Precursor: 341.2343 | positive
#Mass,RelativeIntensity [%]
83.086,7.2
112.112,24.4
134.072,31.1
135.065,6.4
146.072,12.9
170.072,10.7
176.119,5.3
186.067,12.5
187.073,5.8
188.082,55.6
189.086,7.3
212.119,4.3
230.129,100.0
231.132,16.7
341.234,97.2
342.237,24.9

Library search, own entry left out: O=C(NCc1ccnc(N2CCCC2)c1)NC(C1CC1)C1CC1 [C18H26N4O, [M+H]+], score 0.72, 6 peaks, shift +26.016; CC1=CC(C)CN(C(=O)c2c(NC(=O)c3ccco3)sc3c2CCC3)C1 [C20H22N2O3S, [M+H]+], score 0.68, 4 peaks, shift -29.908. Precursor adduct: [M+H]+. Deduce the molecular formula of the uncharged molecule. C20H28N4O. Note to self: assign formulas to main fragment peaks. 230.129 C13H16N3O+; 188.082 C10H10N3O+; 134.072 C7H8N3+. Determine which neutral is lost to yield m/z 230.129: C7H13N. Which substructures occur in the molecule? amide; tertiary amine; benzene ring; pyrazole. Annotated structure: CC(C)n1ncc2ccc(NC(=O)C3CN(C4CCCCC4)C3)cc21. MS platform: Bruker timsTOF Pro 2. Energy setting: 20/40/60 eV combined. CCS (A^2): 196.6.
